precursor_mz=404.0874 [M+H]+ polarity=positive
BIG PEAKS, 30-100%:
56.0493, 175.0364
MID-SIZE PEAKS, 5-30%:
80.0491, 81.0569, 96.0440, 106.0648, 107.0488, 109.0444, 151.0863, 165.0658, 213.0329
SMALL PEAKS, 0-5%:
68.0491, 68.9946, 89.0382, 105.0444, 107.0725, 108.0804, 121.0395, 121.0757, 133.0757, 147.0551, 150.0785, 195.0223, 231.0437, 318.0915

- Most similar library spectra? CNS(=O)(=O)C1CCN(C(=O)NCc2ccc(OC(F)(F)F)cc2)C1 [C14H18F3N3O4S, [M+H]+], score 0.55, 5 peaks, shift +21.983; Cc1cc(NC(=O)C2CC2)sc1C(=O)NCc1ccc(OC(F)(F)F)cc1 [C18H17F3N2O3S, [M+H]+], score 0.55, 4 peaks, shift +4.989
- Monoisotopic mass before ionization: 403.0814
- Give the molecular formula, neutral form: C16H16F3N3O4S
- Which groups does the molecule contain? lactam; sulfonamide; benzene ring; trifluoromethyl
- Annotation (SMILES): O=S(=O)(NCc1ccc(OC(F)(F)F)cc1)c1cc2n(c1)CCCNC2=O
- Proper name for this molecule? 1-OXO-N-{[4-(TRIFLUOROMETHOXY)PHENYL]METHYL}-1H,2H,3H,4H,5H-PYRROLO[1,2-A][1,4]DIAZEPINE-8-SULFONAMIDE
- Which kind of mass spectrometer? Orbitrap ID-X
- CE: NCE 60%
